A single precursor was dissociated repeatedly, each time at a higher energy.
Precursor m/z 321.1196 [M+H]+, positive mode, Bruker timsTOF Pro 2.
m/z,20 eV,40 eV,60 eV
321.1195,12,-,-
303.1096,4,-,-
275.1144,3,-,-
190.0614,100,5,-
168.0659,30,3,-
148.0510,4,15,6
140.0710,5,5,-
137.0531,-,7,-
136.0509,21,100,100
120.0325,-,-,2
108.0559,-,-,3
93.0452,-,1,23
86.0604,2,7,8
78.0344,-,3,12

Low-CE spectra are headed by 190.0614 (C9H8N3O2+); high-CE spectra are headed by 136.0509 (C6H6N3O+).
Question: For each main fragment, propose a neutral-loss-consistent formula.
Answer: 190.0614 C9H8N3O2+; 168.0659 C8H10NO3+; 148.0510 C7H6N3O+; 136.0509 C6H6N3O+; 78.0344 C5H4N+
Question: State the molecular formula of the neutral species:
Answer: C14H16N4O5
Question: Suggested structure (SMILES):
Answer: O=C(O)C1COCCN1C(=O)CCn1nc2ccccn2c1=O
